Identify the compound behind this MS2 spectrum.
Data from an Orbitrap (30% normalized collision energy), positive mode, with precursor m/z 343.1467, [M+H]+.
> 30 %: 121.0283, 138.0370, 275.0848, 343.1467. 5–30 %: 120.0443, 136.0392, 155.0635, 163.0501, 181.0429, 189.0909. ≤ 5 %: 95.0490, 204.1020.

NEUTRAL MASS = 342.1402
PRECURSOR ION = C19H23N2O2S+
FRAGMENTS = 275.0848 C14H15N2O2S+, 189.0909 C12H13O2+, 181.0429 C8H9N2OS+, 163.0501 C8H7N2O2+, 155.0635 C7H11N2S+, 138.0370 C7H8NS+, 136.0392 C7H6NO2+, 121.0283 C7H5O2+
FORMULA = C19H22N2O2S
RDBE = 10
GROUPS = amide; benzene ring; thiophene
SMILES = CCc1ccc(C=NNC(=O)c2ccc(OC3CCCC3)cc2)s1
